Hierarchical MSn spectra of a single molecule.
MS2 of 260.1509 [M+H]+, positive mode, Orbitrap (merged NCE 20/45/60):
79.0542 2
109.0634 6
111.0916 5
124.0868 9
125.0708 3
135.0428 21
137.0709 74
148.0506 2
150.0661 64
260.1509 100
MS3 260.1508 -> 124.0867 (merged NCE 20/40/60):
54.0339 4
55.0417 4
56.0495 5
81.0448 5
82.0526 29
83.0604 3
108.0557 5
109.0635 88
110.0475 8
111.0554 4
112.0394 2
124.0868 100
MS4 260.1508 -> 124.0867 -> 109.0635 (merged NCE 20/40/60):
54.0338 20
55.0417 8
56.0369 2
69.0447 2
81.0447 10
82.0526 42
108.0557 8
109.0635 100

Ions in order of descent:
C13H18N5O+ -(C7H8N2O)-> C6H10N3+ -(CH3)-> C5H7N3+
formula	C13H17N5O
smiles	CNc1ccc(NC(=O)c2c(C)nn(C)c2C)cn1
